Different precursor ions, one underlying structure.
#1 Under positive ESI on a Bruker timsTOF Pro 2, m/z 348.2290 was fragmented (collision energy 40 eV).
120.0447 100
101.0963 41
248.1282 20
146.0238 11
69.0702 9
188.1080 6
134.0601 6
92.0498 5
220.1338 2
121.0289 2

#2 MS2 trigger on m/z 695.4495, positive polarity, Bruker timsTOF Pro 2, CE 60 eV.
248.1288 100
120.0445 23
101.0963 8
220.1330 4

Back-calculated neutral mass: 347.2217 from 348.2290 as [M+H]+, 347.2211 from 695.4495 as [2M+H]+.
Predicted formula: C19H29N3O3. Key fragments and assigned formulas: from the [M+H]+ precursor, 248.1282 C14H18NO3+; 146.0238 C8H4NO2+; 120.0447 C7H6NO+; 101.0963 C6H13O+; 69.0702 C5H9+. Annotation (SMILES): CCC(C)C(OC)C(=O)Nc1ccc(C(=O)N2CCN(C)CC2)cc1.
